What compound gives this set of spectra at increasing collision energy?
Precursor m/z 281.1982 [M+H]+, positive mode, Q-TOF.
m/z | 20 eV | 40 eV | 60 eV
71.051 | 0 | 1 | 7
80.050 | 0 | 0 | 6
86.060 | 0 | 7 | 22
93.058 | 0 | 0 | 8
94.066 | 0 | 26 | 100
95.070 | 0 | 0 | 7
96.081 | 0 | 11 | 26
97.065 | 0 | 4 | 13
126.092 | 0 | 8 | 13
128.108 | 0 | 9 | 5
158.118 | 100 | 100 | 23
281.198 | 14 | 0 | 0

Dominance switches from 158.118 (C8H16NO2+) to 94.066 (C6H8N+) across the collision energy range.
Formula: C14H24N4O2
Smiles: COCC1CC(OC)CN1Cc1nnc(C)n1C1CC1
